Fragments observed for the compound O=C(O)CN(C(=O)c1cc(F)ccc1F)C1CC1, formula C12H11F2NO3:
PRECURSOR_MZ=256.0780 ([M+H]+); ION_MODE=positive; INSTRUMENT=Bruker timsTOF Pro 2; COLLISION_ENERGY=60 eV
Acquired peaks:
M/Z | RelativeIntensity
93.0139 | 3
113.0205 | 100
131.0305 | 2
141.0213 | 26
